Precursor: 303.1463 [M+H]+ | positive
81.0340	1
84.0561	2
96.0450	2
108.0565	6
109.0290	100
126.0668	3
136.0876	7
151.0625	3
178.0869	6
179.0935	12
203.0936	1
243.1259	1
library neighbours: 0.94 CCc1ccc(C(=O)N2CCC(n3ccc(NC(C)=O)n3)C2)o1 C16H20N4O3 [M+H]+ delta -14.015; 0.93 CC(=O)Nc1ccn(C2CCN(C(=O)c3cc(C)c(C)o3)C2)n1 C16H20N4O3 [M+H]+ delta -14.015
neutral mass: 302.1379
formula: C15H18N4O3
precursor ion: C15H19N4O3+
smiles: CC(=O)Nc1ccn(C2CCN(C(=O)c3occc3C)C2)n1
name: N-{1-[1-(3-methylfuran-2-carbonyl)pyrrolidin-3-yl]-1H-pyrazol-3-yl}acetamide
instrument: Bruker timsTOF Pro 2
collision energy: 40 eV
ccs: 163.3
